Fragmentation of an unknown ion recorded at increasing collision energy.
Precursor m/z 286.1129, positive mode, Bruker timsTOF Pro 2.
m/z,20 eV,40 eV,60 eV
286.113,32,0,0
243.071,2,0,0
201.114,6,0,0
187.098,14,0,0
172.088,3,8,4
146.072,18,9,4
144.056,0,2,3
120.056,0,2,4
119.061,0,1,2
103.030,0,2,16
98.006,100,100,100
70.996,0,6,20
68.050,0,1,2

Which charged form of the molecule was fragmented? [M+H]+
Major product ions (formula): 187.098 C10H11N4+, 146.072 C8H8N3+, 103.030 C6H3N2+, 98.006 C4H4NS+
Formula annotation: C14H15N5S
In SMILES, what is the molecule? N#Cc1ccc(N2CCN(Cc3cncs3)CC2)nc1
